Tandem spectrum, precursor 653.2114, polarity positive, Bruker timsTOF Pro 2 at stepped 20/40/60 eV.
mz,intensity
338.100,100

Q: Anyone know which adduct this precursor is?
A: [2M+Na]+
Q: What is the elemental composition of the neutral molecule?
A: C17H17NO5
Q: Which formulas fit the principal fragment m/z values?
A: 338.100 C17H17NNaO5+
